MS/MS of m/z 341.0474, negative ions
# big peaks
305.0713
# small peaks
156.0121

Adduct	[M+Cl]-
Neutral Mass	306.0787
Candidate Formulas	C10H18ClF3N2OS (-0.2 ppm), C13H14N4O3S (-2.2 ppm), C12H18O7S (+2.2 ppm), C14H15N2O4P (+3.4 ppm); 30 CHNOPSFCl formulas within 5 ppm
Formula	C13H14N4O3S
Neutral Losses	ClH (hydrogen chloride) to 305.0713
Rdbe	9
Groups	amide; sulfonamide; benzene ring
Name	N-{2-[(phenylsulfonyl)amino]ethyl}pyrazine-2-carboxamide
Smiles	n1ccncc1C(=O)NCCNS(=O)(=O)c1ccccc1
Instrument	Orbitrap ID-X
Collision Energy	NCE 20%
